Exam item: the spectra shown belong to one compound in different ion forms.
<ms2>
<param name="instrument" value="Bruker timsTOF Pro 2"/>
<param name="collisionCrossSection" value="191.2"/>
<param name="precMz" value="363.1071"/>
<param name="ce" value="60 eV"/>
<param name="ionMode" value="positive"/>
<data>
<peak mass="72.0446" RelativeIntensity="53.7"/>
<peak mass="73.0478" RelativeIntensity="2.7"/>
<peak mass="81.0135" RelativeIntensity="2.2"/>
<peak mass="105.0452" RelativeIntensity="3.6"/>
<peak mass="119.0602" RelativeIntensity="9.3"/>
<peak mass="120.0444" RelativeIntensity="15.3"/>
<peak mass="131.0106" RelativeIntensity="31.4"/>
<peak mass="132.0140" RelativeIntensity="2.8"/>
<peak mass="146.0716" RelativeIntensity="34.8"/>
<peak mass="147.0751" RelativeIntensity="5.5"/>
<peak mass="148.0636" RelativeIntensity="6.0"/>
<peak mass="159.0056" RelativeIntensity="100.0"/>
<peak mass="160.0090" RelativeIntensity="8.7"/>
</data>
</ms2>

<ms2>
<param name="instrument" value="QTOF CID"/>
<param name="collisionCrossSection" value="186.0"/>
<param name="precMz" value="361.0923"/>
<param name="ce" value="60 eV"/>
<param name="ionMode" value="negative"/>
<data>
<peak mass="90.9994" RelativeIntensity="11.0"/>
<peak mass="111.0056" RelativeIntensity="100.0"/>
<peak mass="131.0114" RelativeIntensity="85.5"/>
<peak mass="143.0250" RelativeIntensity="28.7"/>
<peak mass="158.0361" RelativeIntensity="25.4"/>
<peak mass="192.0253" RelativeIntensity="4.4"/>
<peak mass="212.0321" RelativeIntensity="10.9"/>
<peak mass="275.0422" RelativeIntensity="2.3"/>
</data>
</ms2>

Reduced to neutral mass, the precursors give 362.0998 from 363.1071 as [M+H]+, 362.0996 from 361.0923 as [M-H]-.
FORMULA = C17H13F3N4O2
FRAGMENTS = from the [M+H]+ precursor, 159.0056 C7H2F3O+, 146.0716 C8H8N3+, 131.0106 C6H2F3+, 120.0444 C7H6NO+, 119.0602 C7H7N2+
SMILES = CN(C)c1nnc(-c2ccc(NC(=O)c3cc(F)c(F)c(F)c3)cc2)o1
